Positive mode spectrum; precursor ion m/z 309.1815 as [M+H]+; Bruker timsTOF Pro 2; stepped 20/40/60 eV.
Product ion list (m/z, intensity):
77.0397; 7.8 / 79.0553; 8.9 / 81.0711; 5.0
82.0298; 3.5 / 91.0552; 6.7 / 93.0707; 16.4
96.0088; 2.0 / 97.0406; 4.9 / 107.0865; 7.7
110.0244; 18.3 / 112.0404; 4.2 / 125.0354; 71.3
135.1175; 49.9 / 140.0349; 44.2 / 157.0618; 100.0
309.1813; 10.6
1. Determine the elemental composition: C16H24N2O4
2. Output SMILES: COC(=O)c1ncoc1CNC(=O)CCCC1CCCCC1
